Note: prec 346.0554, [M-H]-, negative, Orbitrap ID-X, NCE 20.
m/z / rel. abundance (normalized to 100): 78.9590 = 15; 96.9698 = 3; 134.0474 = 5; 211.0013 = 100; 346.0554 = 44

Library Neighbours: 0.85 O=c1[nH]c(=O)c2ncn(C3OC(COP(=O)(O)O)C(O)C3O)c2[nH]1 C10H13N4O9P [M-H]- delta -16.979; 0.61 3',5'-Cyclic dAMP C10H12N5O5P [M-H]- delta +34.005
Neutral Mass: 347.0631
Formula: C10H14N5O7P
Fragments: 211.0013 C5H8O7P-; 134.0474 C5H4N5-; 78.9590 O3P-
Class: Nucleosides, nucleotides, and analogues > Ribonucleoside 3'-phosphates
Name: 3'-Adenylic acid
Smiles: Nc1ncnc2c1ncn2C1OC(CO)C(OP(=O)(O)O)C1O
Reported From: Homo sapiens, Escherichia coli
